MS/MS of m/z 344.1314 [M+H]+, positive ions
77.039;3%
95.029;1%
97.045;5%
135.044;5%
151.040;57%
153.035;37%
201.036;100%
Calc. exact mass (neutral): 343.1231. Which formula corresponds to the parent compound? C16H19F2NO5. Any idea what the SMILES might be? CC1CC(C(=O)O)CN(Cc2cc3c(cc2OC(F)F)OCO3)C1. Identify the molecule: 1-{[6-(difluoromethoxy)-1,3-dioxaindan-5-yl]methyl}-5-methylpiperidine-3-carboxylic acid. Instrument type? Bruker timsTOF Pro 2. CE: 40 eV. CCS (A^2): 173.8.
